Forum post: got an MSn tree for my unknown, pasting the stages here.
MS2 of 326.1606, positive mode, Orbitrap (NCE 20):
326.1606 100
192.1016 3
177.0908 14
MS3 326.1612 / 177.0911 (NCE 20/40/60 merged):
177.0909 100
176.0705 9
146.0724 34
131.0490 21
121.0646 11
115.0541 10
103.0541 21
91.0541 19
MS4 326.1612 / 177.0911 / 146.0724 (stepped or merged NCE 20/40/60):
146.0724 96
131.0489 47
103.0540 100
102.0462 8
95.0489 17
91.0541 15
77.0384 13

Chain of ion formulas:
C17H20N5O2+, minus C6H7N5 gives C11H13O2+, minus CH3O gives C10H10O+
Q: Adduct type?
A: [M+H]+
Q: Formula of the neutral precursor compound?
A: C17H19N5O2
Q: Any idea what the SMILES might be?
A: COc1cc2c(cc1OC)CN(c1nccn3c(C)nnc13)CC2
